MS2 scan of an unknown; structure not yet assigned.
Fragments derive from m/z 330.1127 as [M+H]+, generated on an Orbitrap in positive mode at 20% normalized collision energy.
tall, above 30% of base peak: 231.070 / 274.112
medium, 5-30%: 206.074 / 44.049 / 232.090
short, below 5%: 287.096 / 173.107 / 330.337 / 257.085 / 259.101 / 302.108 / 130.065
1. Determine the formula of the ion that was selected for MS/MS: C14H16N7OS+
2. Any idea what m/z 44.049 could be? C2H6N+
3. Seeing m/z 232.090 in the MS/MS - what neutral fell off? C2H2N4O
4. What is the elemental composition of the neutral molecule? C14H15N7OS
5. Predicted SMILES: CC(C(=O)Nc1nnc(CCc2ccccc2)s1)n1cnnn1
